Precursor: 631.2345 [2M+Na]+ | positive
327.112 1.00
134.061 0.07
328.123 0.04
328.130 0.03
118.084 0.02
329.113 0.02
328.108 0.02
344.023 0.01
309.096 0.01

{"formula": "C16H17FN2O3", "groups": "amide; methoxy; benzene ring; pyridine; aryl fluoride", "smiles": "COc1cc(OC)c(NC(=O)CCc2ccccn2)cc1F", "instrument": "Bruker timsTOF Pro 2", "collision_energy": "60 eV", "ccs": "231.8"}
